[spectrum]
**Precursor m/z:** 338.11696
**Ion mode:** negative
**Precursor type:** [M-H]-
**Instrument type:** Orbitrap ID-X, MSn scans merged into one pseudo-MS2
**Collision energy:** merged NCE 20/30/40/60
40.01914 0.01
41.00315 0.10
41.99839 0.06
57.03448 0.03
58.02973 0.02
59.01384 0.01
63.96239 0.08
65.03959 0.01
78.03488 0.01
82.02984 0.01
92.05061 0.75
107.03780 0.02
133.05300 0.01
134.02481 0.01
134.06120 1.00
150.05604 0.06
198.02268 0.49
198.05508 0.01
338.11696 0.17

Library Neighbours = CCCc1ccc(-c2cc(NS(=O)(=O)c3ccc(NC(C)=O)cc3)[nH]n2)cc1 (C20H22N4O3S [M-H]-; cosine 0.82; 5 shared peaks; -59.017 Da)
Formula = C15H21N3O4S
Fragments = 198.02268 C8H8NO3S-; 134.06120 C8H8NO-; 92.05061 C6H6N-; 63.96239 O2S-; 41.99839 CNO-; 41.00315 C2HO-
Smiles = CC(=O)Nc1ccc(S(=O)(=O)NNC(=O)C2CCCCC2)cc1
